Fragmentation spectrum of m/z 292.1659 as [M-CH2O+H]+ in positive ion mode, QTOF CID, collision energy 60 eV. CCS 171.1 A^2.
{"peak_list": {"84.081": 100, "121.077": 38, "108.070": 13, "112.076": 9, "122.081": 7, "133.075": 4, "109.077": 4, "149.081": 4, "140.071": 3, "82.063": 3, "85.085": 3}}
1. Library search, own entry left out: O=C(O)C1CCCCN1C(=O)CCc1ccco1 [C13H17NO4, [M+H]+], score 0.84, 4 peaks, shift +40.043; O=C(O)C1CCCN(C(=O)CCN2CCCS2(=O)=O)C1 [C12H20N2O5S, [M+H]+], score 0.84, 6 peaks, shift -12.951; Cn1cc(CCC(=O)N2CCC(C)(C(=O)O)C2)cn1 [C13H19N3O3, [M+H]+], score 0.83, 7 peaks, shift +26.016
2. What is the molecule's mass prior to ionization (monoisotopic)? 321.1689
3. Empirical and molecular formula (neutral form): C16H23N3O4
4. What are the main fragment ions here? 121.077 C7H9N2+, 108.070 C6H8N2+, 84.081 C5H10N+
5. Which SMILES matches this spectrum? COCCc1ccnc(NC(=O)CN2CCCCC(O)C2=O)c1
